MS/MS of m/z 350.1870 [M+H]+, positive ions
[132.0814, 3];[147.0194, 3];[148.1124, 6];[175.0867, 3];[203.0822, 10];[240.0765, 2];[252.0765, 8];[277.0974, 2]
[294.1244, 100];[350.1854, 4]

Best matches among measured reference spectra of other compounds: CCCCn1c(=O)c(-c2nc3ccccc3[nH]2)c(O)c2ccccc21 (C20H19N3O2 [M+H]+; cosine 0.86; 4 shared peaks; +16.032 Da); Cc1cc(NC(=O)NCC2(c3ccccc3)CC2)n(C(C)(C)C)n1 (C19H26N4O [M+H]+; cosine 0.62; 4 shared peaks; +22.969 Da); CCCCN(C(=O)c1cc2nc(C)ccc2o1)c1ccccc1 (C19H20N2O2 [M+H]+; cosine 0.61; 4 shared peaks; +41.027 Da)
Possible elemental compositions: C21H23N3O2 (+2.0 ppm), C18H27N3O2S (-7.7 ppm), C19H22F3N3 (+9.0 ppm); 39 CHNOPSFCl formulas within 10 ppm
What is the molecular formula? C21H23N3O2
Which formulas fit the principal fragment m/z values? 294.1244 C17H16N3O2+; 252.0765 C14H10N3O2+; 203.0822 C11H11N2O2+
double_bond_equivalents: 12
Predicted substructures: amide, benzene ring, pyridine
Structural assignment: CC1CC1N(C(=O)c1cnc2onc(C(C)(C)C)c2c1)c1ccccc1
MS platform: Bruker timsTOF Pro 2
Which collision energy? 20 eV
CCS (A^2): 187.1
